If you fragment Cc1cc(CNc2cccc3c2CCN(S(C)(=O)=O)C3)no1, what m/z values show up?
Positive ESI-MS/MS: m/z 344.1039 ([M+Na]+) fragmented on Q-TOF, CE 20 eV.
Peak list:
344.106, 999 = C15H19N3NaO3S+ | 261.067, 892 = C11H14N2NaO2S+ | 261.060, 269 | 84.083, 252
